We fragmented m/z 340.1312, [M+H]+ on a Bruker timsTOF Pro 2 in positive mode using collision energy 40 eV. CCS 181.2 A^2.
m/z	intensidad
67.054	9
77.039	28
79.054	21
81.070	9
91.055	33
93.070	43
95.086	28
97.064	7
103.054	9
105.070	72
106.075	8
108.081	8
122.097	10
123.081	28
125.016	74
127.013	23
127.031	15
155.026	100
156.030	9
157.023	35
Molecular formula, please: C17H22ClNO4. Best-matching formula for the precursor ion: C17H23ClNO4+. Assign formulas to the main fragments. 155.026 C8H8ClO+; 125.016 C7H6Cl+; 123.081 C8H11O+; 105.070 C8H9+; 95.086 C7H11+; 93.070 C7H9+; 91.055 C7H7+; 77.039 C6H5+. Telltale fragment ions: 125.016 = chlorobenzyl, 77.039 = phenyl. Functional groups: amide, alcohol, benzene ring, aryl chloride. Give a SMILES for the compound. c1cc(Cl)cc(C)c1OCC(=O)NC1CC(O)C12CCOCC2.
